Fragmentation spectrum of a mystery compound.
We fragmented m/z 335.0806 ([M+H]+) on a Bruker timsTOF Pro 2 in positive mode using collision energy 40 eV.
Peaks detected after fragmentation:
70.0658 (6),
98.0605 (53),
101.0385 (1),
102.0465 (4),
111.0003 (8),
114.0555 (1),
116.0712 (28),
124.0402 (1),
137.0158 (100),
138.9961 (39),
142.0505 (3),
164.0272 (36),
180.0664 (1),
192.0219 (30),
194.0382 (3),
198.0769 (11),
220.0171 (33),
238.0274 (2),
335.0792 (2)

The [M+H]+ assignment implies a neutral mass of 335.0806 - 1.0073 = 334.0733 Da.
We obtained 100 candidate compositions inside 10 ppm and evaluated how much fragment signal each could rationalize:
C12H16FN2O6P +1.0 ppm, 91%
C9H15ClN8O2S +1.8 ppm, 100%
C14H12ClFN6O -3.6 ppm, 99%
C16H15ClN2O4 +3.9 ppm, 100%
Parsimony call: C16H15ClN2O4 (+3.9 ppm, RDBE 10) beats C9H15ClN8O2S, which covers the fragments equally but needs more heteroatom kinds.
Formulas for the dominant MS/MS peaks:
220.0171 C11H7ClNO2+, loss of C5H9NO2
192.0219 C10H7ClNO+, loss of C6H9NO3
164.0272 C9H7ClN+, loss of C7H9NO4
116.0712 C5H10NO2+, loss of C11H6ClNO2
111.0003 C6H4Cl+, loss of C10H12N2O4
98.0605 C5H8NO+, loss of C11H8ClNO3
70.0658 C4H8N+, loss of C12H8ClNO4; pyrrolinium (proline/pyrrolidine immonium)
Proposed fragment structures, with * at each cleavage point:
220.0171 *C(=O)Cc1coc(-c2ccc(Cl)cc2)n1
192.0219 *Cc1coc(-c2ccc(Cl)cc2)n1
116.0712 *N1CCC(C(=O)O)C1
111.0003 *c1ccc(Cl)cc1
Note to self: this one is o1cc(CC(=O)N2CCC(C(=O)O)C2)nc1-c1ccc(Cl)cc1, C16H15ClN2O4.
